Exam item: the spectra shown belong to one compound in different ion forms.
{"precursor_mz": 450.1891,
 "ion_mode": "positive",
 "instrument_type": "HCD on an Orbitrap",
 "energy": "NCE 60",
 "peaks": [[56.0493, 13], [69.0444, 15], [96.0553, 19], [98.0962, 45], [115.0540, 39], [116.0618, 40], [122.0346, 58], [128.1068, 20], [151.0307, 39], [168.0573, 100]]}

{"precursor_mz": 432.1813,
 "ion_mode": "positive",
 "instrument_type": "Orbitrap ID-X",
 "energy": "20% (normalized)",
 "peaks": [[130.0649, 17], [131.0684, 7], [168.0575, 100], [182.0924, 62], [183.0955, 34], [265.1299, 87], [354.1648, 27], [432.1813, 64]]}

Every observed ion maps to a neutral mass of 449.1818 from 450.1891 as [M+H]+, 449.1846 from 432.1813 as [M+H-H2O]+.
FORMULA	C21H28ClN5O4
FRAGMENTS	from the [M+H-H2O]+ precursor, 265.1299 C12H17N4O3+, 182.0924 C8H12N3O2+, 168.0575 C9H11ClN+, 130.0649 C9H8N+
SMILES	CC1CN(C(=O)Cn2cc(NC(=O)NCC(C)(O)c3cccc(Cl)c3)cn2)CC(C)O1
